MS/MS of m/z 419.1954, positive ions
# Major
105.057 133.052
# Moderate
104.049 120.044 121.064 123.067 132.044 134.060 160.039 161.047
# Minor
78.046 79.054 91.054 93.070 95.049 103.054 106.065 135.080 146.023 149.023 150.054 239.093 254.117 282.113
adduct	[M+H]+
formula	C25H26N2O4
smiles	CCOc1ccccc1NC(=O)c1cccc(NC(=O)COc2c(C)cccc2C)c1
instrument	Orbitrap ID-X
collision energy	NCE 60
